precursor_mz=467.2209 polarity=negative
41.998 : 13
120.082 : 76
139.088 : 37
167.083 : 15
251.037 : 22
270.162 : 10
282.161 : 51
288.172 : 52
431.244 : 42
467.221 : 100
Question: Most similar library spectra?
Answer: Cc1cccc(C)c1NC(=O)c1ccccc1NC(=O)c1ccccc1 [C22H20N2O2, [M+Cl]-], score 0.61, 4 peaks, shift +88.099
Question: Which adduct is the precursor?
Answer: [M+Cl]-
Question: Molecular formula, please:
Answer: C26H32N4O2
Question: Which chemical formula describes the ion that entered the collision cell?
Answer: C26H32ClN4O2-
Question: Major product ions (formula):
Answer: 431.244 C26H31N4O2-, 288.172 C16H22N3O2-, 282.161 C17H20N3O-, 139.088 C7H11N2O-, 120.082 C8H10N-
Question: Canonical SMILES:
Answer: N1(CC(=O)Nc2cc(C)cc(C)c2)CCC(C(=O)NCCc2c[nH]c3ccccc23)CC1
Question: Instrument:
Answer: Orbitrap ID-X, MSn scans merged into one pseudo-MS2
Question: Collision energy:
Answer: merged NCE 15/20/40/60
